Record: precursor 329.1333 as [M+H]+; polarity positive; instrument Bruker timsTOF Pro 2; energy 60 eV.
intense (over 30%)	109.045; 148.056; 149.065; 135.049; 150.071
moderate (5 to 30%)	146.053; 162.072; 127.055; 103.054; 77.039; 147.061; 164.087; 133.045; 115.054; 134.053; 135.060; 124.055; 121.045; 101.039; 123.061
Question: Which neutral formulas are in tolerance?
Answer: C15H21FN2O3S (+1.0 ppm), C8H21FN8OS2 (-1.1 ppm), C13H23F3N2S2 (+1.7 ppm), C10H22ClFN6OS (+3.6 ppm), C17H19F3O3 (-7.9 ppm); 58 CHNOPSFCl formulas within 10 ppm
Question: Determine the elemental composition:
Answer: C15H21FN2O3S
Question: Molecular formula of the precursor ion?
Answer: C15H22FN2O3S+
Question: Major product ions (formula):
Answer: 162.072 C10H9FN+, 150.071 C9H9FN+, 148.056 C9H7FN+, 147.061 C10H8F+, 146.053 C10H7F+, 109.045 C7H6F+, 103.054 C8H7+, 77.039 C6H5+
Question: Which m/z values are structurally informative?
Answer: 109.045 = fluorobenzyl, 77.039 = phenyl
Question: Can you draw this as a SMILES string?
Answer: CC1CN(S(=O)(=O)N2CCc3ccc(F)cc3C2C)CCO1
